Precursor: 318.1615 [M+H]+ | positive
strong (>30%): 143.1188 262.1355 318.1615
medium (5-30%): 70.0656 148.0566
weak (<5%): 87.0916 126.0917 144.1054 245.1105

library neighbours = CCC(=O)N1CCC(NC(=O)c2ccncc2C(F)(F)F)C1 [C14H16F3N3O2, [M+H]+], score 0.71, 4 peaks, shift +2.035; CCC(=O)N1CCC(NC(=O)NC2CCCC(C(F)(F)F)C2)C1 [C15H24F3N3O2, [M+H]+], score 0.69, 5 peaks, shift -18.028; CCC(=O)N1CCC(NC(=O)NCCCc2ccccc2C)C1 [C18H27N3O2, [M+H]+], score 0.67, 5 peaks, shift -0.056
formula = C17H20FN3O2
precursor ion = C17H21FN3O2+
smiles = CCC(=O)N1CCC(NC(=O)Cc2c[nH]c3ccc(F)cc23)C1
instrument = Bruker timsTOF Pro 2
collision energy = 20 eV
ccs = 169.6
